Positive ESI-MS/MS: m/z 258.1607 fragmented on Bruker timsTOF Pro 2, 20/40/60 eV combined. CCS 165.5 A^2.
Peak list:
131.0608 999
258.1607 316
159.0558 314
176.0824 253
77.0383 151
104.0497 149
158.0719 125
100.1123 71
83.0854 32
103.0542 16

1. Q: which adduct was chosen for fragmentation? [M+H]+
2. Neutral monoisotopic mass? 257.1528
3. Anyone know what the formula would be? C15H19N3O
4. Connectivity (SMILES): O=C(Cc1n[nH]c2ccccc12)NC1CCCCC1
5. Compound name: N-cyclohexyl-2-(1H-indazol-3-yl)acetamide
